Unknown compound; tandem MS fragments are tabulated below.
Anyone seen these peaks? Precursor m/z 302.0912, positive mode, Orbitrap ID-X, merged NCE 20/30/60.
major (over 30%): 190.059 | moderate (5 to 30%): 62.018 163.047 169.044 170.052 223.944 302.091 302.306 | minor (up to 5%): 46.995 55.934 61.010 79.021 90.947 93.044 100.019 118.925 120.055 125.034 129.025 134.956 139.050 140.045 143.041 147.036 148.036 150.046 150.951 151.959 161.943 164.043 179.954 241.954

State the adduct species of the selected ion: [M+H]+
What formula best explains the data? C13H11F4N3O
Detected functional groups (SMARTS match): aniline nitrogen; benzene ring; pyrimidine; trifluoromethyl; aryl fluoride
Write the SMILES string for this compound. Fc1ccc(OCCNc2nccc(C(F)(F)F)n2)cc1
